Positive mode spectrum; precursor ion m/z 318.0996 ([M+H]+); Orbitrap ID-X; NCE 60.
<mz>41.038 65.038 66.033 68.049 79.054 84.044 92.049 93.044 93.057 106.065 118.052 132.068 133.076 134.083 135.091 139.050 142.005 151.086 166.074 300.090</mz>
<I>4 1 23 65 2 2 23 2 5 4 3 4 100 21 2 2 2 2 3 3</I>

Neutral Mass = 317.0931
Formula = C16H16ClN3O2
Fragments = 300.090 C16H15ClN3O+, 134.083 C8H10N2+, 133.076 C8H9N2+, 132.068 C8H8N2+, 106.065 C7H8N+, 93.057 C6H7N+, 92.049 C6H6N+, 41.038 C3H5+
Neutral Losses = H2O (water) to 300.090
Smiles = COc1ccc(NC(=O)c2cc(C)nc(C3CC3)n2)cc1Cl
Name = N-(3-Chloro-4-methoxyphenyl)-2-cyclopropyl-6-methylpyrimidine-4-carboxamide
